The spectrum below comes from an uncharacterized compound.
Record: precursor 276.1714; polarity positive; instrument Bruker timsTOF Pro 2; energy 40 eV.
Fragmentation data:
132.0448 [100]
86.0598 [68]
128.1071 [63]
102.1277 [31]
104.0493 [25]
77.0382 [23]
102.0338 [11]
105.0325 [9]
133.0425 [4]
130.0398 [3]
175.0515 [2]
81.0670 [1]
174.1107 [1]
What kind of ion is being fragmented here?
[M+H]+
Determine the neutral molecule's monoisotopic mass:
275.1634
Ion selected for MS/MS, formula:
C15H22N3O2+
Peak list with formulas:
132.0448 C8H6NO+, 128.1071 C7H14NO+, 104.0493 C7H6N+, 102.1277 C6H16N+, 102.0338 C7H4N+, 86.0598 C4H8NO+, 77.0382 C6H5+
Fragment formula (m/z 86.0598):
C4H8NO+
Product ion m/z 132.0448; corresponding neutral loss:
C7H16N2O
Key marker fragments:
77.0382 = phenyl
Identify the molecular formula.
C15H21N3O2
Calc. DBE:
7
Functional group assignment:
urea; benzene ring
Which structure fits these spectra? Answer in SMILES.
CCCN(CCC)C(=O)NCc1noc2ccccc12
